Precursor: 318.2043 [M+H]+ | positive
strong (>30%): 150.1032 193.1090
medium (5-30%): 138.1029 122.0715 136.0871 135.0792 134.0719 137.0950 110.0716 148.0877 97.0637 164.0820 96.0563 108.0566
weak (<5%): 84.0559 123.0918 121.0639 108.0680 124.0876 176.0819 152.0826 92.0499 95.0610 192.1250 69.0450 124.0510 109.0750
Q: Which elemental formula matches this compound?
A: C15H23N7O
Q: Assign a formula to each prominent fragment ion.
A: 193.1090 C9H13N4O+, 150.1032 C8H12N3+, 148.0877 C8H10N3+, 138.1029 C7H12N3+, 136.0871 C7H10N3+, 134.0719 C7H8N3+, 122.0715 C6H8N3+, 110.0716 C5H8N3+
Q: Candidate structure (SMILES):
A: Cn1cnnc1C1CCCN(C(=O)NCCCn2ccnc2)C1
Q: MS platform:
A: Bruker timsTOF Pro 2
Q: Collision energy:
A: 60 eV
Q: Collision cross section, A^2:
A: 168.1
